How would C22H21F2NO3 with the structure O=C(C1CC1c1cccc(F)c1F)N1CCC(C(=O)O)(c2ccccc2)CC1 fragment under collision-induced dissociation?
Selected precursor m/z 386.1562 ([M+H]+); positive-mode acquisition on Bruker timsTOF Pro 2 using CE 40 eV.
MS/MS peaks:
# large
181.047 [C10H7F2O+]; 163.036 [C10H5F2+]; 160.113; 153.052 [C9H7F2+]
# medium
210.074 [C11H10F2NO+]; 206.119; 191.042; 161.040; 143.086; 133.046; 127.036 [C7H5F2+]
# small
340.152 [C21H20F2NO+]
Collision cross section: 190.0
